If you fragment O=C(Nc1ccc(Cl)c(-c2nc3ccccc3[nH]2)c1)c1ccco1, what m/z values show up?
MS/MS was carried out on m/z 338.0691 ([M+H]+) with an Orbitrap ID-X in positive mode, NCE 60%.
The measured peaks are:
strong (>30%): 270.0430 95.0127 227.0371
medium (5-30%): 245.0476 338.0689 243.0559 216.0451 92.0494
